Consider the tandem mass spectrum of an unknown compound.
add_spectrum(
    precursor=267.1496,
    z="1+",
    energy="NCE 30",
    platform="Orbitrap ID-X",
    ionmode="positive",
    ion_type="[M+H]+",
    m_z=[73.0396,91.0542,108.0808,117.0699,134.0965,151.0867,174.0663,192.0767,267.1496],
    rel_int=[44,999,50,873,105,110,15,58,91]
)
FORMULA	C17H18N2O
NAME	1-benzyl-3-(2,3-dihydro-1H-inden-2-yl)urea
SMILES	O=C(NCc1ccccc1)NC1Cc2ccccc2C1
